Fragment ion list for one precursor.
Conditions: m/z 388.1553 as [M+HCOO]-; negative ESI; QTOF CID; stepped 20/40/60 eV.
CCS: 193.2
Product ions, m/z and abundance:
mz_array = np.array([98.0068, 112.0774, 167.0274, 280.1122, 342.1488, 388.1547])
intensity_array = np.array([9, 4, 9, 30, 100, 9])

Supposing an [M+HCOO]- ion, M works out to 388.1553 - 44.9982 = 343.1571 Da.
Of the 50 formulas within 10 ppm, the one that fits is C15H25N3O4S (+1.5 ppm, RDBE 5).
Peak-by-peak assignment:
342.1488 C15H24N3O4S-, loss of formic acid from the adduct (CH2O2)
280.1122 C13H18N3O2S-, loss of C3H8O4
167.0274 C7H7N2OS-, loss of C9H19NO5
112.0774 C6H10NO-, loss of C10H16N2O5S
98.0068 C4H4NS-, loss of C12H22N2O6
Matched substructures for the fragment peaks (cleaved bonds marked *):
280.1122 *C1(CNC(=O)NC(C)c2ncc(C)s2)CCOCC1
167.0274 *C(=O)NC(C)c1ncc(C)s1
112.0774 *NCC1(*)CCOCC1
98.0068 *c1ncc(C)s1
Output: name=1-{[4-(2-hydroxyethoxy)oxan-4-yl]methyl}-3-[1-(5-methyl-1,3-thiazol-2-yl)ethyl]urea; formula=C15H25N3O4S; smiles=Cc1cnc(C(C)NC(=O)NCC2(OCCO)CCOCC2)s1
Because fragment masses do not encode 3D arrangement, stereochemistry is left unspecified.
